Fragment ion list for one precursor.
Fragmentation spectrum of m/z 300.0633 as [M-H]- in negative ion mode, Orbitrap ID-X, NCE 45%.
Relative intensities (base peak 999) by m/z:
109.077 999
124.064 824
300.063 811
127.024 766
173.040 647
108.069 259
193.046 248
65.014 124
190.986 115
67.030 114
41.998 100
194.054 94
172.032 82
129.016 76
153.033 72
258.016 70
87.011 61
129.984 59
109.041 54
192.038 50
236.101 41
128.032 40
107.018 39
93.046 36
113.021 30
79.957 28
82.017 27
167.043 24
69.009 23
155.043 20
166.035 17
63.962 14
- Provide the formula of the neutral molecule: C12H13F2N3O2S
- Which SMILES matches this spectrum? CC(C)n1cnc(S(=O)(=O)Nc2ccc(F)c(F)c2)c1
